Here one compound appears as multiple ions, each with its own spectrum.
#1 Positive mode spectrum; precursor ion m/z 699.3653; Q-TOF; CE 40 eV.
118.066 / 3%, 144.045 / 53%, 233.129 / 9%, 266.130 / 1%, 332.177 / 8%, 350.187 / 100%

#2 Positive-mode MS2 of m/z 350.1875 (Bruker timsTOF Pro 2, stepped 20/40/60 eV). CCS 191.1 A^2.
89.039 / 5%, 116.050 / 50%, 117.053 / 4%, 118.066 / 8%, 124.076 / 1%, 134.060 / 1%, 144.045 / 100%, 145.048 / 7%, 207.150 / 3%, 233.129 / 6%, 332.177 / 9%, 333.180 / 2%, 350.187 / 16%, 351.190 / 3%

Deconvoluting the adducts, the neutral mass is 349.1790 from 699.3653 as [2M+H]+, 349.1802 from 350.1875 as [M+H]+.
{"formula": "C21H23N3O2", "fragments": "from the [M+H]+ precursor, 332.177 C21H22N3O+, 233.129 C13H17N2O2+, 144.045 C9H6NO+, 118.066 C8H8N+, 116.050 C8H6N+", "smiles": "Cc1ccc(NC(=O)c2cccc3cc[nH]c23)cc1NC(=O)C(C)(C)C"}
